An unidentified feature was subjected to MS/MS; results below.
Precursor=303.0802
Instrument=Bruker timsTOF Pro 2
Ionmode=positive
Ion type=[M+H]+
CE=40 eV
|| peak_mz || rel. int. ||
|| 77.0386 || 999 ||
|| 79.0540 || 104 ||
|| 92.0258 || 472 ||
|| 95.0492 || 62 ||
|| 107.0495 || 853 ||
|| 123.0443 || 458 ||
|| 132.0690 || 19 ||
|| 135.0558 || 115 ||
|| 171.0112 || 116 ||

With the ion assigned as [M+H]+, the free molecule has mass 303.0802 - 1.0073 = 302.0729.
Mass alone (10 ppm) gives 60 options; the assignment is C15H14N2O3S, error +1.4 ppm, RDBE 10.
What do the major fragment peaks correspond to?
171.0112 C7H7O3S+, loss of C8H8N2
107.0495 C7H7O+, loss of C8H8N2O2S
95.0492 C6H7O+, loss of C9H8N2O2S
92.0258 C6H4O+, loss of C9H11N2O2S
79.0540 C6H7+, loss of C9H8N2O3S
77.0386 C6H5+, loss of C9H10N2O3S; phenyl
Annotated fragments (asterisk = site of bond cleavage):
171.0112 *S(=O)(=O)c1ccc(OC)cc1
107.0495 *c1ccc(OC)cc1
95.0492 *Oc1ccc(*)cc1
92.0258 *Oc1ccc(*)cc1
Candidate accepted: COc1ccc(S(=O)(=O)n2c(C)nc3ccccc32)cc1, C15H14N2O3S.
